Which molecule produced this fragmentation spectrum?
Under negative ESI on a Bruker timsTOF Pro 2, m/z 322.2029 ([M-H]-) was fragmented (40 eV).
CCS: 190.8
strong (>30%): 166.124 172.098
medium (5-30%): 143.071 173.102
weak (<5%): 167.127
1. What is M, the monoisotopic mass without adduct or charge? 323.2097
2. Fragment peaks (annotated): 172.098 C8H14NO3-, 166.124 C10H16NO-, 143.071 C7H11O3-
3. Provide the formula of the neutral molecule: C18H29NO4
4. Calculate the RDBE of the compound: 5
5. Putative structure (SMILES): CC1(C)CCC(=CC(=O)NCC(C(=O)O)C2CCOCC2)CC1
